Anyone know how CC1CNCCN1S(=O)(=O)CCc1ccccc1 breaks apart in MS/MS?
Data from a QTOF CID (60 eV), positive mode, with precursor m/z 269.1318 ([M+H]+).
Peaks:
# TALL, above 30% of base peak
77.0392 [C6H5+] 79.0549 [C6H7+] 85.0767 [C4H9N2+] 103.0548 [C8H7+] 105.0703 [C8H9+]
# SHORT, below 5%
99.0923 [C5H11N2+]
CCS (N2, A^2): 162.4
